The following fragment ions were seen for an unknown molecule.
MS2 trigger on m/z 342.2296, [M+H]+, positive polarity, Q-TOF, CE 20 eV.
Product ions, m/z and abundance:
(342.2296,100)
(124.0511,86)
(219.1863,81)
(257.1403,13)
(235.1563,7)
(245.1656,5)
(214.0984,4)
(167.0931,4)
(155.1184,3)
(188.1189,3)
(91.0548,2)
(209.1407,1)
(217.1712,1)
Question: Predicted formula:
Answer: C19H27N5O
Question: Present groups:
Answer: amide, tertiary amine, aniline nitrogen, benzene ring, piperazine, pyrazole
Question: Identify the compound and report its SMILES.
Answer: CCCC1CN(C(=O)c2cnn(C)c2N)CCN1Cc1ccccc1
